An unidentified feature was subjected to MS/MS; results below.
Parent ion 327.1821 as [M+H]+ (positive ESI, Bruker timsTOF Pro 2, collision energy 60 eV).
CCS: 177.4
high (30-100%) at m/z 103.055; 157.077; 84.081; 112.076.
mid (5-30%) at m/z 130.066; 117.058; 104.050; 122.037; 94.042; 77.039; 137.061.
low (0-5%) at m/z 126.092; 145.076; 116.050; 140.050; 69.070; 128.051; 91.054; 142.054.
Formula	C18H22N4O2
Smiles	CC(=O)N1CCCC(C(=O)NCc2ncc(-c3ccccc3)[nH]2)C1
Name	1-acetyl-N-[(5-phenyl-1H-imidazol-2-yl)methyl]piperidine-3-carboxamide
